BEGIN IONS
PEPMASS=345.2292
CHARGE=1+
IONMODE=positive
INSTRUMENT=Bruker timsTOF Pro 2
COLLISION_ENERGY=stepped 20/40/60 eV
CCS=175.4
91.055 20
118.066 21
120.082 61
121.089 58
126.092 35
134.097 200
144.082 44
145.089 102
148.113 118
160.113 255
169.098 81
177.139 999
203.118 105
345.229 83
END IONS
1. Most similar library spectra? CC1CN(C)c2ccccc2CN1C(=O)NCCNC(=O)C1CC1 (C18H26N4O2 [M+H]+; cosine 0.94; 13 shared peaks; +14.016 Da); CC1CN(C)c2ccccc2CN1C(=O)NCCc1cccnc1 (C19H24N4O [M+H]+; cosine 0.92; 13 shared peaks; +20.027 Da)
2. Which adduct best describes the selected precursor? [M+H]+
3. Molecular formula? C19H28N4O2
4. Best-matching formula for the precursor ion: C19H29N4O2+
5. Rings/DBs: 8
6. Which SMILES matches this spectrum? CC1CN(C)c2ccccc2CN1C(=O)NCC1CCN(C)C(=O)C1
